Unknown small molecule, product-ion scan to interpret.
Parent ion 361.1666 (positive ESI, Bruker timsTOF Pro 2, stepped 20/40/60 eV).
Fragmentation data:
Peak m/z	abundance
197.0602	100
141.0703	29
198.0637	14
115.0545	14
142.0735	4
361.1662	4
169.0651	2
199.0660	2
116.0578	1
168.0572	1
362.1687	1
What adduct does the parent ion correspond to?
[M+H]+
What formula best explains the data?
C21H20N4O2
Predicted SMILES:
C1CN(C(=O)c2ccc(Oc3ccccc3)cc2)CCN1c1ncccn1
Which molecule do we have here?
2-[4-(4-phenoxybenzoyl)piperazin-1-yl]pyrimidine
